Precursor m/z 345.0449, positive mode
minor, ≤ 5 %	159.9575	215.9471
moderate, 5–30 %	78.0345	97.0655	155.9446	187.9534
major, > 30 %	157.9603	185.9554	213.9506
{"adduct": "[M+H]+", "formula": "C13H17BrN2O4", "groups": "amide; alcohol; pyridine; aryl bromide", "smiles": "CC1OCCC1(O)CNC(=O)Cn1cc(Br)ccc1=O", "instrument": "Bruker timsTOF Pro 2", "collision_energy": "40 eV", "ccs": "172.3"}
